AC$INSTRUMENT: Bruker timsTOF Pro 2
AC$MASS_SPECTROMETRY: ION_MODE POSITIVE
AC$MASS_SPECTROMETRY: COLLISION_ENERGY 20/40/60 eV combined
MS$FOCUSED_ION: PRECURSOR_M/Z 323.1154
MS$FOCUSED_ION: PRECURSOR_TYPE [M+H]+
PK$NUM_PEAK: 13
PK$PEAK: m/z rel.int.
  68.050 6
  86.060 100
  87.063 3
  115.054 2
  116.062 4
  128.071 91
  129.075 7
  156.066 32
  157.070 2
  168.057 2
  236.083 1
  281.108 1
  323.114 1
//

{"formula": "C16H19ClN2O3", "smiles": "CC(=O)N1CC(O)CC1C(=O)NC1(c2cccc(Cl)c2)CC1"}
